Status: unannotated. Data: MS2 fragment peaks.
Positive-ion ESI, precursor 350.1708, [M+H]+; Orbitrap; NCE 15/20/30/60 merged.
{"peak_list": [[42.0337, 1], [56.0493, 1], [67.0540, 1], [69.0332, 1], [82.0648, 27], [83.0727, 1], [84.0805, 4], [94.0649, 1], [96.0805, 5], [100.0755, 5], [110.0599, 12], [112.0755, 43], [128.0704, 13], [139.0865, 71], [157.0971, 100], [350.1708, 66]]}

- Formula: C17H23N3O5
- Functional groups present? ester, amide, alcohol, methoxy, tertiary amine, benzene ring, piperidine
- Any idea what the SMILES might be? COC(=O)c1ccccc1N(C)C(=O)CN1CCCC(O)(C(N)=O)C1
